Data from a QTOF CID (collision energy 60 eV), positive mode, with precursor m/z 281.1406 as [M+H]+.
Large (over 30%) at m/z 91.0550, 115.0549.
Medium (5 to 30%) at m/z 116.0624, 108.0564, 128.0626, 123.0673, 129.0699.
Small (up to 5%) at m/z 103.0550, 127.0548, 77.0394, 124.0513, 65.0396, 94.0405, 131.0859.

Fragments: 129.0699 C10H9+; 123.0673 C5H7N4+; 116.0624 C9H8+; 115.0549 C9H7+; 103.0550 C8H7+; 91.0550 C7H7+; 77.0394 C6H5+
Formula: C16H16N4O
Rdbe: 11
Smiles: c1ccccc1C1CC1Cc1nc(-c2nccn2C)no1
